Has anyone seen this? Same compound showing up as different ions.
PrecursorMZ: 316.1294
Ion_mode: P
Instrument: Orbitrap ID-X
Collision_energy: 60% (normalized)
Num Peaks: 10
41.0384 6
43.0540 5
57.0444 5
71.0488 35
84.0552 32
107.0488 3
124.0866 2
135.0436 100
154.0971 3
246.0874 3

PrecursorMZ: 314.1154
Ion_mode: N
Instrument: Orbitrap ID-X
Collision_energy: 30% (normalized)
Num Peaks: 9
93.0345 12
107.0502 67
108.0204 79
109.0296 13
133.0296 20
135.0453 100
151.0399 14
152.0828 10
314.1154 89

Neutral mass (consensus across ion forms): 315.1221 from 316.1294 as [M+H]+; 315.1227 from 314.1154 as [M-H]-
Question: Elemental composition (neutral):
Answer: C16H17N3O4
Question: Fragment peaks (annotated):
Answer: from the [M-H]- precursor, 151.0399 C8H7O3-, 135.0453 C8H7O2-, 133.0296 C8H5O2-, 108.0204 C4H2N3O-, 107.0502 C7H7O-
Question: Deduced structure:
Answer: O=C(Cc1ccc2c(c1)OCO2)Nc1cnn(C2CCOC2)c1
